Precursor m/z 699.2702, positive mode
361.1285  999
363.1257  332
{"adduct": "[2M+Na]+", "formula": "C17H23ClN2O3", "instrument": "Bruker timsTOF Pro 2", "collision_energy": "40 eV", "ccs": "254.2"}
